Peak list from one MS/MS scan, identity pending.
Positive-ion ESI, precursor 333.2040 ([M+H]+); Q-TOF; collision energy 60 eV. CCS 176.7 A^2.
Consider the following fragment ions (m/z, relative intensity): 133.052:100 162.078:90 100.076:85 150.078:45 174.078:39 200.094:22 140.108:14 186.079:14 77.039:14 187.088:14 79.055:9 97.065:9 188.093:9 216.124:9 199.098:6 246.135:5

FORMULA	C16H24N6O2
SMILES	Cn1ncc2c(NCC(C3CCOC3)N3CCOCC3)ncnc21
NAME	1-methyl-N-[2-(morpholin-4-yl)-2-(oxolan-3-yl)ethyl]-1H-pyrazolo[3,4-d]pyrimidin-4-amine
